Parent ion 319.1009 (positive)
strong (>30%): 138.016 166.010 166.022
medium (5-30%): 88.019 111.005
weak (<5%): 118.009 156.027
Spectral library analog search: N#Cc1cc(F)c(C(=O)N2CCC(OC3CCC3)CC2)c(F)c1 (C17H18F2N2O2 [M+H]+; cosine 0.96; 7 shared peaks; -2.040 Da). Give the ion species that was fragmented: [M+H]+. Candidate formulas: C15H12F2N4O2 (+2.5 ppm), C9H23ClN4O2S2 (-4.6 ppm), C11H19N4O3PS (+6.5 ppm); 66 CHNOPSFCl formulas within 10 ppm. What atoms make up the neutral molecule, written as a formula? C15H12F2N4O2. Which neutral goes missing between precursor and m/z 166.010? C7H11N3O. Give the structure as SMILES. Cc1noc(C2CCN(C(=O)c3c(F)cc(C#N)cc3F)C2)n1. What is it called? 3,5-difluoro-4-[3-(3-methyl-1,2,4-oxadiazol-5-yl)pyrrolidine-1-carbonyl]benzonitrile. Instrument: Bruker timsTOF Pro 2. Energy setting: 60 eV. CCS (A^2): 169.1.
